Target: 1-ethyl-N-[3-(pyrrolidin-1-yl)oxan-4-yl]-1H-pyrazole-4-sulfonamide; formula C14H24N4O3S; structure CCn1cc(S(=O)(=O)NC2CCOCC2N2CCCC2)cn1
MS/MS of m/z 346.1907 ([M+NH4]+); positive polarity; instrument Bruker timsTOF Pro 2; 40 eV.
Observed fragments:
Major: [68.0134 [C3H2NO+]	96.0447 [C5H6NO+]	138.0555]
Minor: [166.0975	209.1411]
CCS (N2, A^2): 183.8
